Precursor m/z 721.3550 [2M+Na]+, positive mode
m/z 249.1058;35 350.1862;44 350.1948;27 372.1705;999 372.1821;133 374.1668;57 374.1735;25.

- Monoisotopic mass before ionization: 349.1824
- Composition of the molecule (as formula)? C18H27N3O2S
- Assigned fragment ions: 249.1058 C13H17N2OS+
- Substructures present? amide, thioether, pyridine, piperidine
- Putative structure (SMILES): CCSc1cc(C(=O)N2CCCCC2C(=O)NC(C)(C)C)ccn1
- Instrument: Bruker timsTOF Pro 2
- Energy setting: 60 eV
- CCS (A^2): 275.5
